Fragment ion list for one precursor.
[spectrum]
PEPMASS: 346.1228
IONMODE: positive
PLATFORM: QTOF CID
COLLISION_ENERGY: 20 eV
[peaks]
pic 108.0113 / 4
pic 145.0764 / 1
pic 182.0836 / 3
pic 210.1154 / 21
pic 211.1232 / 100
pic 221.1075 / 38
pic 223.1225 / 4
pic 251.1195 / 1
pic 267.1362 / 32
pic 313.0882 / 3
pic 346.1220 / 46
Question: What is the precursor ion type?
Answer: [M+H]+
Question: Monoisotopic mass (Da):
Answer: 345.1147
Question: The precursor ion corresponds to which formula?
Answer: C17H20N3O3S+
Question: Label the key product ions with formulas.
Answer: 313.0882 C16H15N3O2S+, 267.1362 C16H17N3O+, 223.1225 C15H15N2+, 221.1075 C15H13N2+, 211.1232 C14H15N2+, 108.0113 C2H6NO2S+
Question: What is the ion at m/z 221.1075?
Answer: C15H13N2+
Question: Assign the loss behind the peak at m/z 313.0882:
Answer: CH5O
Question: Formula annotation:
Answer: C17H19N3O3S
Question: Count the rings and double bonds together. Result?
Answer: 10
Question: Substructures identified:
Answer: amide, sulfonamide, benzene ring, indole
Question: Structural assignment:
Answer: CCn1c2ccccc2c2cc(NC(=O)CNS(C)(=O)=O)ccc21
